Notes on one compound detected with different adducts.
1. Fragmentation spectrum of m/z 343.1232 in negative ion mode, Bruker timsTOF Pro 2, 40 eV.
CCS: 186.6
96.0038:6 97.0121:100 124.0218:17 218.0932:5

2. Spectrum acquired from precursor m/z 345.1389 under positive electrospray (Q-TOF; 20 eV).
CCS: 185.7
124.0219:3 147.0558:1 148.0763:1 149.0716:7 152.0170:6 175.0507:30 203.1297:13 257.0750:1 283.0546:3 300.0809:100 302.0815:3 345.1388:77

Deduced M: 344.1305 from 343.1232 as [M-H]-, 344.1316 from 345.1389 as [M+H]+.
{"formula": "C17H20N4O2S", "fragments": "from the [M-H]- precursor, 218.0932 C11H12N3O2-; 124.0218 C6H6NS-; 96.0038 C5H4S-", "smiles": "C1CC1c1ncsc1C(=O)Nc1cc(C(N)=O)ccc1CN(C)C"}
